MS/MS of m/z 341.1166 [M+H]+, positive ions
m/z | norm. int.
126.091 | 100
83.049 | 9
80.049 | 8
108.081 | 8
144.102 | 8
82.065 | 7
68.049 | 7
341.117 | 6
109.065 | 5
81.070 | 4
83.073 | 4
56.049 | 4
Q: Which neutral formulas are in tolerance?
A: C15H20N2O5S (+0.1 ppm), C18H17ClN4O (+0.7 ppm), C10H21ClN6O3S (+2.6 ppm), C10H15F3N6O4 (-4.0 ppm); 42 CHNOPSFCl formulas within 5 ppm
Q: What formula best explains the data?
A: C15H20N2O5S
Q: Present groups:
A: carboxylic acid; sulfone; urea; benzene ring; piperidine
Q: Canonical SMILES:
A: OC(=O)CC1CCCN(C(=O)Nc2ccc(S(C)(=O)=O)cc2)C1
Q: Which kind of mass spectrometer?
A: Orbitrap ID-X, MSn scans merged into one pseudo-MS2
Q: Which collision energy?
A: stepped or merged NCE 20/30/40/60
